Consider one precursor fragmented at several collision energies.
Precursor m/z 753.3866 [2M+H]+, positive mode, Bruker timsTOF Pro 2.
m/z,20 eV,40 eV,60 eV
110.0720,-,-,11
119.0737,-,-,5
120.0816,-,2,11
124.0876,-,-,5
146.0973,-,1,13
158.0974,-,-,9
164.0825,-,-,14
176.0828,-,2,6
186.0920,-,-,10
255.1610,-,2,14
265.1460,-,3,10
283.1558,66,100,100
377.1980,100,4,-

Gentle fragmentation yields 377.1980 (C22H25N4O2+) as the main ion, while stronger fragmentation makes 283.1558 (C16H19N4O+) the main ion.
1. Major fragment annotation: 377.1980 C22H25N4O2+; 283.1558 C16H19N4O+; 265.1460 C16H17N4+; 255.1610 C15H19N4+; 164.0825 C8H10N3O+; 146.0973 C10H12N+; 120.0816 C8H10N+; 110.0720 C5H8N3+
2. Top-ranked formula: C22H24N4O2
3. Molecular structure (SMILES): Cc1c(COc2ccccc2)cccc1NC1CCN(c2cnn(C)c2)C1=O
4. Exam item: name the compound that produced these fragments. 1-(1-methyl-1H-pyrazol-4-yl)-3-{[2-methyl-3-(phenoxymethyl)phenyl]amino}pyrrolidin-2-one
